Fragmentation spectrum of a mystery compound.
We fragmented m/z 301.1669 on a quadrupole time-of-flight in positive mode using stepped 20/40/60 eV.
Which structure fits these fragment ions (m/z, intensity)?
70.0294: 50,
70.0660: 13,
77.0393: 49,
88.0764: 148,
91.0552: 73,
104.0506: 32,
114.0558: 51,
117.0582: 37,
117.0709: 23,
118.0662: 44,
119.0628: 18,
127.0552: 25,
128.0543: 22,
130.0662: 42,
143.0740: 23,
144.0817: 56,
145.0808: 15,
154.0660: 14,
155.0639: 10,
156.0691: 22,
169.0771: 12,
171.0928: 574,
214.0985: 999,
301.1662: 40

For [M+H]+ the neutral molecule weighs 301.1669 - 1.0073 = 300.1596.
Q: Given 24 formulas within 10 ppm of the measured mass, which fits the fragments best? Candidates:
C16H20N4O2 +3.3 ppm, 97%
C8H24N6O4S +5.5 ppm, 76%
C9H17FN10O +8.5 ppm, 96%
Rather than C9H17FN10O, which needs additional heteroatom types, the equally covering C16H20N4O2 is selected (+3.3 ppm, RDBE 9).
So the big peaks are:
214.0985 C12H12N3O+, loss of morpholine (C4H9NO)
171.0928 C11H11N2+, loss of C5H10N2O2
114.0558 C5H8NO2+, loss of C11H13N3
88.0764 C4H10NO+, loss of C12H11N3O
77.0393 C6H5+, loss of C10H16N4O2; phenyl
70.0294 C3H4NO+, loss of C13H17N3O
Fragment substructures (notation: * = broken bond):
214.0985 *C(=O)NCCc1ccn(-c2ccccc2)n1
171.0928 *CCc1ccn(-c2ccccc2)n1
114.0558 *C(=O)N1CCOCC1
88.0764 *N1CCOCC1
These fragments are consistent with N-[2-(1-phenyl-1H-pyrazol-3-yl)ethyl]morpholine-4-carboxamide, C16H20N4O2 (O=C(NCCc1ccn(-c2ccccc2)n1)N1CCOCC1).
